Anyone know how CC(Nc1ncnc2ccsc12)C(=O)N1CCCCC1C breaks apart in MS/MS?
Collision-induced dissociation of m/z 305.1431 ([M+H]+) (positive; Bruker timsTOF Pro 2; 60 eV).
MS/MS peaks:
(80.0498,2) (C5H6N+)
(98.0971,3) (C6H12N+)
(110.0069,10)
(124.0225,6)
(125.0184,7)
(134.0066,19)
(135.0030,10) (C6H3N2S+)
(137.0179,11) (C6H5N2S+)
(151.0335,100)
(153.0294,5)
(178.0442,43) (C8H8N3S+)
(180.0402,2)
Collision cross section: 175.8
